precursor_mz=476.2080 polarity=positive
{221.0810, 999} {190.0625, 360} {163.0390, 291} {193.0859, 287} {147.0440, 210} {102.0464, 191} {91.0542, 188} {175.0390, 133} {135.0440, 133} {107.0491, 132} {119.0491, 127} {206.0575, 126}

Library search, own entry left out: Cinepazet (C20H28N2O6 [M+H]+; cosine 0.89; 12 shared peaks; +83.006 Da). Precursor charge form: [M+H]+. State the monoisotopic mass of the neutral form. 475.1995. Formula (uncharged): C28H29NO6. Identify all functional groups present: amide, methoxy, benzene ring. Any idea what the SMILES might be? COc1cc(C=Cc2ccc(NC(=O)C=Cc3cc(OC)c(OC)c(OC)c3)cc2)cc(OC)c1. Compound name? STAT3-IN-1. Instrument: Orbitrap ID-X, MSn scans merged into one pseudo-MS2. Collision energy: NCE 20/30/40/60 merged.
